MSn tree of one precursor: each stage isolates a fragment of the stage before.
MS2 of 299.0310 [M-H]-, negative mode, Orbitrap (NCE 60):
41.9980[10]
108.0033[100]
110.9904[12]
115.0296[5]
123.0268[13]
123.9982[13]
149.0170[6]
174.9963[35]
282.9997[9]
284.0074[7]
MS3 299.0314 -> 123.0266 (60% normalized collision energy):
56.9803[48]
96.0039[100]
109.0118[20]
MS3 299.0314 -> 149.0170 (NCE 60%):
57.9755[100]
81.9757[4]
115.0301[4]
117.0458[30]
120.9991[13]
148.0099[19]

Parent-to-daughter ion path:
C15H11N2OS2- -(C8H4N2OS)-> C7H7S-
C15H11N2OS2- -(C8H6OS)-> C7H5N2S-
Neutral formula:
C15H12N2OS2
Connectivity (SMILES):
CSc1cccc(C(=O)Nc2ccc3scnc3c2)c1
